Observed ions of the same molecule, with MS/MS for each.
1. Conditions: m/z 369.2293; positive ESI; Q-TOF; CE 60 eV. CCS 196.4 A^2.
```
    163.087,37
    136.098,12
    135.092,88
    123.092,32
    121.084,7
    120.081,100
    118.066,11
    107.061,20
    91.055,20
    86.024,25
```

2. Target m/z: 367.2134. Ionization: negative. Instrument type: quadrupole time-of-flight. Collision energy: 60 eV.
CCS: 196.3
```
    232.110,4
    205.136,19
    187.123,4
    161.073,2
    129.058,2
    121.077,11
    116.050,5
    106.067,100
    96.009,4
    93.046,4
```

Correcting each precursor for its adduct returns 368.2220 from 369.2293 as [M+H]+; 368.2207 from 367.2134 as [M-H]-.
FORMULA	C21H28N4O2
FRAGMENTS	from the [M-H]- precursor, 232.110 C12H14N3O2-, 205.136 C12H17N2O-, 121.077 C7H9N2-, 116.050 C8H6N-, 106.067 C7H8N-
SMILES	CCCN(CC(=O)Nc1ccccc1C)C(=O)Cn1cnc2c1CCCC2
NAME	N-(2-methylphenyl)-2-[N-propyl-2-(4,5,6,7-tetrahydro-1H-1,3-benzodiazol-1-yl)acetamido]acetamide
